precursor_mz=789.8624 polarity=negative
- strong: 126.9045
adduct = [M-H]-
neutral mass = 790.8698
formula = C18H24I3N3O8
rdbe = 7
groups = amide, alcohol, methoxy, benzene ring
smiles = COCC(=O)Nc1c(I)c(C(=O)NCC(O)CO)c(I)c(C(=O)N(C)CC(O)CO)c1I
name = iopromide
instrument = Orbitrap ID-X
collision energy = 15% (normalized)
